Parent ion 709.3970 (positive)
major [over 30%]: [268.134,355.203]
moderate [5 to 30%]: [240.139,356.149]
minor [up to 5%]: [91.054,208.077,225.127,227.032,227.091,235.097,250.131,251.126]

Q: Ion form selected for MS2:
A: [2M+H]+
Q: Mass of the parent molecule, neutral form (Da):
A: 354.1943
Q: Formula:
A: C21H26N2O3
Q: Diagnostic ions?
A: 91.054 = benzyl/tropylium
Q: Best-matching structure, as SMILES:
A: CCCOc1ccccc1NC(=O)c1ccc(CN2CCOCC2)cc1
Q: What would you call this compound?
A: 4-[(morpholin-4-yl)methyl]-N-(2-propoxyphenyl)benzamide
Q: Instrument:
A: Bruker timsTOF Pro 2
Q: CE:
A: 20/40/60 eV combined
Q: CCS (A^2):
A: 269.4
